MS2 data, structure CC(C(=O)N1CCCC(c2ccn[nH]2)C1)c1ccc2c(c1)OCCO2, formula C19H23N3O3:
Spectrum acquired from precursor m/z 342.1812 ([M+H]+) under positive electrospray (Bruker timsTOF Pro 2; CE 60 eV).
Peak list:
(81.045, 0.19),(83.061, 0.12),(91.055, 0.96),(107.049, 0.15),(119.049, 0.29),(123.092, 0.19),(152.119, 0.18),(163.076, 1.00)
CCS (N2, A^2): 182.3
